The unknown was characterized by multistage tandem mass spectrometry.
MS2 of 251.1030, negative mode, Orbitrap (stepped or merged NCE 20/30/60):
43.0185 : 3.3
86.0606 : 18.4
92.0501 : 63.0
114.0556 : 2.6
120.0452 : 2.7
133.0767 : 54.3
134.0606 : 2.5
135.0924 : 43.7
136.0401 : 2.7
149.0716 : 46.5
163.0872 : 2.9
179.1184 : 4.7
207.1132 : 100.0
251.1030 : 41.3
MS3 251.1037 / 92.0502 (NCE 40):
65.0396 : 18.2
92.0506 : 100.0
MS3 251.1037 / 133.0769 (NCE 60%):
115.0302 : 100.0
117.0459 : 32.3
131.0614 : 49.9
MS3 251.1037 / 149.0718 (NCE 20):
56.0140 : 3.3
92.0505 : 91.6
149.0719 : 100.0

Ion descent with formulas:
C12H15N2O4-, minus C6H9NO4 gives C6H6N-
C12H15N2O4-, minus C4H6O4 gives C8H9N2-
C12H15N2O4-, minus C4H6O3 gives C8H9N2O-
1. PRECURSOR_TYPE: [M-H]-
2. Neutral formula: C12H16N2O4
3. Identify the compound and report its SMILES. Cc1nc(C(=O)N(C)CC(C)O)ccc1C(=O)O
